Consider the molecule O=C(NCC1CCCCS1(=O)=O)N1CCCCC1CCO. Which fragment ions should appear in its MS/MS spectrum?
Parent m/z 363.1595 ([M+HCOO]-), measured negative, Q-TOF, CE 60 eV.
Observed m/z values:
63.961:9 64.970:8 122.049:23 133.033:100
CCS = 193.6
